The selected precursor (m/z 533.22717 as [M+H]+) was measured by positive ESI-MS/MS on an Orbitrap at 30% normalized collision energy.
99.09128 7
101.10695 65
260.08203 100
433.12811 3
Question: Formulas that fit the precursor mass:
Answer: C29H27F3N6O (+0.1 ppm), C16H37N8O8PS (+1.2 ppm), C25H39Cl2FN4OS (-1.3 ppm), C19H34ClN10O4P (+1.6 ppm); 197 CHNOPSFCl formulas within 5 ppm
Question: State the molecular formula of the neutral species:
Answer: C29H27F3N6O
Question: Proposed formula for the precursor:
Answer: C29H28F3N6O+
Question: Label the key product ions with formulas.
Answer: 260.08203 C16H10N3O+, 101.10695 C5H13N2+, 99.09128 C5H11N2+
Question: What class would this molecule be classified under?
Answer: Benzenoids > Benzene and substituted derivatives > Anilides
Question: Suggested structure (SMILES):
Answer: c1(C)ccc(C(=O)Nc2ccc(CN3CCN(C)CC3)c(C(F)(F)F)c2)cc1C#Cc1cnc2ccnn2c1
